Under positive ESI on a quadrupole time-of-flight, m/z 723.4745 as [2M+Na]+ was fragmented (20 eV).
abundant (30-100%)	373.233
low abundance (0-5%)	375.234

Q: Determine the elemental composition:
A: C17H30N6O2
